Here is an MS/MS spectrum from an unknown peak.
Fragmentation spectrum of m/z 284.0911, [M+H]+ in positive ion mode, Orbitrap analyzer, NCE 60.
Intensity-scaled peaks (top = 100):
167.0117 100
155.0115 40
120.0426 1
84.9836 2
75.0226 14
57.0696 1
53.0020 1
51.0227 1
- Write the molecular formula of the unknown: C11H14ClN5O2
- 2D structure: CC(C)(C)OC(=O)NCc1nnc2ccc(Cl)nn12
